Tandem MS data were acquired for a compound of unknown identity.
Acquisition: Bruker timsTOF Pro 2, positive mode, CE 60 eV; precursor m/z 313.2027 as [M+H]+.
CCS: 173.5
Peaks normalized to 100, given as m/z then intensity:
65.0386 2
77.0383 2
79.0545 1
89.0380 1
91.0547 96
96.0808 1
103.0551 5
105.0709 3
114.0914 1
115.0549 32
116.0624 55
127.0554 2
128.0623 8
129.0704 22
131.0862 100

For [M+H]+ the neutral molecule weighs 313.2027 - 1.0073 = 312.1954.
Taking C18H24N4O from the 21 candidates at 10 ppm (+1.3 ppm error, RDBE 9).
Here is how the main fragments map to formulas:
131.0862 C10H11+, loss of C8H14N4O
129.0704 C10H9+, loss of C8H16N4O
116.0624 C9H8+, loss of C9H17N4O
115.0549 C9H7+, loss of C9H18N4O
91.0547 C7H7+, loss of C11H18N4O; benzyl/tropylium
Pieces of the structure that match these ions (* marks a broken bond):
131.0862 *Cc1ccc2c(c1)CCC2
129.0704 *Cc1ccc2c(c1)CCC2
116.0624 *c1ccc2c(c1)CCC2
115.0549 *c1ccc2c(c1)CCC2
Annotated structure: 1-[(2,3-dihydro-1H-inden-5-yl)methyl]-3-[(1H-1,2,3-triazol-1-yl)methyl]piperidin-3-ol (C18H24N4O), OC1(Cn2ccnn2)CCCN(Cc2ccc3c(c2)CCC3)C1
